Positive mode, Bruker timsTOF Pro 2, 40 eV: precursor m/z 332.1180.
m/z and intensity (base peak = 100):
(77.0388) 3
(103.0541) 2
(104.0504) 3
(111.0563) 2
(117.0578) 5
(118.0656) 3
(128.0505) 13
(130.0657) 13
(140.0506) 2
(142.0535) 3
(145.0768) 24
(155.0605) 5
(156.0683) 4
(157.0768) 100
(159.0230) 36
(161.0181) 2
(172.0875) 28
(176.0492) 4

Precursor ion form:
[M+H]+
Candidate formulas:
C11H20ClF2N3O4 (-1.0 ppm), C15H17N5O2S (+1.3 ppm), C8H20ClFN7O2P (+5.6 ppm), C8H17F3N7O2P (-7.9 ppm), C11H19F2NO8 (+8.6 ppm); 58 CHNOPSFCl formulas within 10 ppm
Give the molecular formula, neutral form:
C15H17N5O2S
Label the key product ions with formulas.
172.0875 C10H10N3+; 157.0768 C10H9N2+; 155.0605 C10H7N2+; 145.0768 C9H9N2+; 128.0505 C9H6N+
Give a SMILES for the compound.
Cc1n[nH]c(C)c1S(=O)(=O)NCc1cnn(-c2ccccc2)c1
